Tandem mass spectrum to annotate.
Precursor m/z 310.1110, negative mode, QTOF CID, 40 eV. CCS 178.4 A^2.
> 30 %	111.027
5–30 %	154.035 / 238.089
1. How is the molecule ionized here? [M-H]-
2. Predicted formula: C15H21NO4S
3. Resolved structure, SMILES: c1(C(=O)N(CCC(=O)O)CC2CCCO2)cc(C)sc1C
